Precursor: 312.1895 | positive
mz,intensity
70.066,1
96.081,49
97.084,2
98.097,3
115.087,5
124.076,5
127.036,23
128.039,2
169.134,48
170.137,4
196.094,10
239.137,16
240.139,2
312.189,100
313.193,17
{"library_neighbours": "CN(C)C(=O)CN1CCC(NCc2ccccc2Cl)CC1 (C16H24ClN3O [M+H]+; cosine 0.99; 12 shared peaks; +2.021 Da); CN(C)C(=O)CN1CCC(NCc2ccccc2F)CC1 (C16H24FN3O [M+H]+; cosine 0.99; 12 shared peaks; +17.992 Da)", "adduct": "[M+H]+", "formula": "C16H23F2N3O", "precursor_ion": "C16H24F2N3O+", "fragments": "239.137 C13H17F2N2+; 196.094 C11H12F2N+; 169.134 C9H17N2O+; 127.036 C7H5F2+; 96.081 C6H10N+", "smiles": "CN(C)C(=O)CN1CCC(NCc2ccc(F)cc2F)CC1", "name": "2-(4-{[(2,4-difluorophenyl)methyl]amino}piperidin-1-yl)-N,N-dimethylacetamide", "instrument": "Bruker timsTOF Pro 2", "collision_energy": "20/40/60 eV combined", "ccs": "171.2"}
